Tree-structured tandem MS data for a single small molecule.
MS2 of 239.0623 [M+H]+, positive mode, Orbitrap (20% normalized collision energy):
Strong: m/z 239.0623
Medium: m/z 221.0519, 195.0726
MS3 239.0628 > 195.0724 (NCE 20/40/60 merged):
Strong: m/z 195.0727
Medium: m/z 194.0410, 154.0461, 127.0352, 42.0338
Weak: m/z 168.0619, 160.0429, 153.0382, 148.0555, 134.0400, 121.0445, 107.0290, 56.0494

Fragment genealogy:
C11H9F2N2O2+ -(CO2)-> C10H9F2N2+
FORMULA	C11H8F2N2O2
SMILES	Cn1cc(C(=O)O)c(-c2ccc(F)cc2F)n1
NAME	3-(2,4-difluorophenyl)-1-methyl-1H-pyrazole-4-carboxylic acid
